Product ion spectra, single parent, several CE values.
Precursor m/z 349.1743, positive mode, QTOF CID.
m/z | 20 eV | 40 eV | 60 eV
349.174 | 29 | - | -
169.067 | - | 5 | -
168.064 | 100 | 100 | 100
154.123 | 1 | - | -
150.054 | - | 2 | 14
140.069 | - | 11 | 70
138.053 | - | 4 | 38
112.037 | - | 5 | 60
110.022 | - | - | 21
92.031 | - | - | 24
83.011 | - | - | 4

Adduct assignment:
[M+H]+
Molecular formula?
C16H23F3N2O3
Structure, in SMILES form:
O=C(NC1C2CCOC2C12CCC2)C1COCCN1CC(F)(F)F
